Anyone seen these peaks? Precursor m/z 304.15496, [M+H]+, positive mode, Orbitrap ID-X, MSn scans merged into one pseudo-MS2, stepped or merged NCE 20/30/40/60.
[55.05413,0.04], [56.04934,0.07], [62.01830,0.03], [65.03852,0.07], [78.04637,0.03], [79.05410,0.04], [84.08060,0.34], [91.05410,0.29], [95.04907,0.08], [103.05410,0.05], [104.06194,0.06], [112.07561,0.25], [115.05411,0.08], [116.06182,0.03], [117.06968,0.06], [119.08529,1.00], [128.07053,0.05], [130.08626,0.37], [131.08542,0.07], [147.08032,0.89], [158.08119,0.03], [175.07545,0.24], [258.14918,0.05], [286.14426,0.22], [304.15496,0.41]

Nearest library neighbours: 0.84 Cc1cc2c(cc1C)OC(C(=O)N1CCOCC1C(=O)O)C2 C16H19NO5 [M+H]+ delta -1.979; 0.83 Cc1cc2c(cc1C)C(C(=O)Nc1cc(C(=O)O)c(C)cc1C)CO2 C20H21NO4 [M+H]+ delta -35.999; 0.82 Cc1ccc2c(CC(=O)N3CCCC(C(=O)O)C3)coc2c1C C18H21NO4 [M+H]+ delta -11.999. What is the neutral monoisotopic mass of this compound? 303.1471. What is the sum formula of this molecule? C17H21NO4. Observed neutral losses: H2O (water) to 286.14426. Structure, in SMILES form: Cc1cc2c(cc1C)OC(C(=O)N1CCCC(C(=O)O)C1)C2.
